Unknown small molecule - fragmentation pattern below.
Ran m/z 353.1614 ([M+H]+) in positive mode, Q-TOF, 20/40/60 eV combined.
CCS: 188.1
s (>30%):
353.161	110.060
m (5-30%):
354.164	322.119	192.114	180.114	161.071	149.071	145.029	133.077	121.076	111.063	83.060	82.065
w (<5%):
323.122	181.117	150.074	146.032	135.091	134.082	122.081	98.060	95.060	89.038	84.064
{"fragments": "180.114 C9H14N3O+, 149.071 C8H9N2O+, 145.029 C9H5O2+, 133.077 C8H9N2+, 121.076 C7H9N2+, 110.060 C6H8NO+, 83.060 C4H7N2+, 82.065 C5H8N+", "formula": "C19H20N4O3", "smiles": "c1cccc2oc(C(=O)NCC3CC(=O)N(C)C3c3nccn3C)cc12", "name": "N-{[(2R,3S)-1-methyl-2-(1-methyl-1H-imidazol-2-yl)-5-oxopyrrolidin-3-yl]methyl}-1-benzofuran-2-carboxamide"}
